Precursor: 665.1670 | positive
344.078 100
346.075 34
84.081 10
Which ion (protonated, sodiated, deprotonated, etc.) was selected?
[2M+Na]+
Which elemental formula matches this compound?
C15H16ClN3O3
Which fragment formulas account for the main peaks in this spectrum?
84.081 C5H10N+
Structure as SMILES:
o1cnc(C2CCCCN2C(=O)Cc2ccc(O)cc2Cl)n1
Which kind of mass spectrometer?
Bruker timsTOF Pro 2
Energy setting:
stepped 20/40/60 eV
Collision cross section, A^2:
236.2
